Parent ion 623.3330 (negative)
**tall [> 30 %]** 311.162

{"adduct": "[2M-H]-", "formula": "C16H20N6O", "fragments": "311.162 C16H19N6O-", "rdbe": "10", "instrument": "Bruker timsTOF Pro 2", "collision_energy": "40 eV", "ccs": "261.9"}
